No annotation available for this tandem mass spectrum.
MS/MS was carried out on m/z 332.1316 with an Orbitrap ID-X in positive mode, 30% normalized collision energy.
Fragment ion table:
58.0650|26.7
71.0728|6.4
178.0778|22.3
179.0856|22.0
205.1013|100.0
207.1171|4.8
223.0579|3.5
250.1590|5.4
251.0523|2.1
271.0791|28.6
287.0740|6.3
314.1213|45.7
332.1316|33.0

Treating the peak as [M+H]+ leaves a neutral of 332.1316 - 1.0073 = 331.1243 Da.
Within 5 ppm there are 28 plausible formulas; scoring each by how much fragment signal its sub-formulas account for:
C9H23FN5O3PS 0.0 ppm, 92%
C18H21NO3S +0.3 ppm, 99%
C16H15F2N5O -0.4 ppm, 96%
C8H19F2N7O3S +1.5 ppm, 98%
C12H22N5O2PS +3.4 ppm, 79%
Fragment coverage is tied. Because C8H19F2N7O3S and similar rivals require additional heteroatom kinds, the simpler C18H21NO3S is chosen (+0.3 ppm; RDBE 9).
MS2 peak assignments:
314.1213 C18H20NO2S+, loss of water (H2O)
287.0740 C16H15O3S+, loss of dimethylamine or ethylamine (C2H7N)
271.0791 C16H15O2S+, loss of C2H7NO
250.1590 C18H20N+, loss of H2O3S
205.1013 C16H13+, loss of C2H9NO3S
179.0856 C14H11+, loss of C4H11NO3S
178.0778 C14H10+, loss of C4H12NO3S
71.0728 C4H9N+, loss of C14H13O3S
58.0650 C3H8N+, loss of C15H14O3S; dimethyliminium
Likely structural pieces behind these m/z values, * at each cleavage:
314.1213 *C1c2ccccc2C(CCN(C)C)S(=O)(=O)c2ccccc21
287.0740 *CCC1c2ccccc2C(O)c2ccccc2S1(=O)=O
271.0791 *CCC1c2ccccc2C(*)c2ccccc2S1(=O)=O
71.0728 *CCN(C)C
Identity: 6-[2-(dimethylamino)ethyl]-6,11-dihydrodibenzo[b,e]thiepin-11-ol 5,5-dioxide, C18H21NO3S, structure CN(C)CCC1c2ccccc2C(O)c2ccccc2S1(=O)=O.
